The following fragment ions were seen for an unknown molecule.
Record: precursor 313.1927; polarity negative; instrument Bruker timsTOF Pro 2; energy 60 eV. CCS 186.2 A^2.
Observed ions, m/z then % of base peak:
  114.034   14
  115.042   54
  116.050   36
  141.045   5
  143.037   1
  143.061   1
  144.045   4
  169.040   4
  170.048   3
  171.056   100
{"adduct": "[M-H]-", "formula": "C19H26N2O2", "smiles": "COCCC1(CNC(=O)c2ccc3cc[nH]c3c2)CCCCC1"}
